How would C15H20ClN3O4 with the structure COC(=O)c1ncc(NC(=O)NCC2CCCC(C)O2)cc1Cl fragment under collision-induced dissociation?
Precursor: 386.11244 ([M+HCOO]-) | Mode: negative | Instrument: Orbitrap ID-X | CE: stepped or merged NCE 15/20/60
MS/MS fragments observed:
# intense
185.01170 / 340.10626
# moderate
90.02181 / 125.99852 / 149.03503
# faint
126.99506 / 141.99339 / 169.98830
